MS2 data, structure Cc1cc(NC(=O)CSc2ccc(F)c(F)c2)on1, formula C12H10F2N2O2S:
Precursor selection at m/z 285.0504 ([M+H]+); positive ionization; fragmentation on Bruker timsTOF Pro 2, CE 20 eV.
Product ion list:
82.0289 7
99.0555 100
159.0079 3
285.0501 14
Ion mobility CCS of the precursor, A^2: 161.8
